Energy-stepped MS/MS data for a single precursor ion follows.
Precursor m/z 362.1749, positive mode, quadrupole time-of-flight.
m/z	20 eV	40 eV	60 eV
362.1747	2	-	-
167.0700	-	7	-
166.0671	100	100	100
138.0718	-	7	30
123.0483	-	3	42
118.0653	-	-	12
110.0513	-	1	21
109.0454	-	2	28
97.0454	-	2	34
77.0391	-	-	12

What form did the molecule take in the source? [M+H]+. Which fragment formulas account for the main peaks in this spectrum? 166.0671 C9H9FNO+; 138.0718 C8H9FN+; 123.0483 C7H6FN+; 118.0653 C8H8N+; 109.0454 C7H6F+; 97.0454 C6H6F+; 77.0391 C6H5+. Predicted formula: C16H20FN7O2. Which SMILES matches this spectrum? N(C)(C)c1ccc(C(=O)N2CCN(C(=O)Cn3cnnn3)CC2)c(F)c1.
